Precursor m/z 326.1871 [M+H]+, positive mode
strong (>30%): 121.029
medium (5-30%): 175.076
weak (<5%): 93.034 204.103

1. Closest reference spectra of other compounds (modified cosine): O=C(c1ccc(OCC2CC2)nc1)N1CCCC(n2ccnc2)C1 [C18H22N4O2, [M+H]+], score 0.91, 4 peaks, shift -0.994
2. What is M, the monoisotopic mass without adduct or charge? 325.1790
3. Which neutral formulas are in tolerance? C19H23N3O2 (+2.4 ppm), C16H24F5N (-9.4 ppm), C12H28N3O5P (+9.7 ppm); 28 CHNOPSFCl formulas within 10 ppm
4. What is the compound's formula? C19H23N3O2
5. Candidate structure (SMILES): C(=O)(c1ccc(OCC2CC2)cc1)N1CCCC(n2ccnc2)C1
6. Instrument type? Bruker timsTOF Pro 2
7. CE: 40 eV
8. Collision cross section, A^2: 189.2
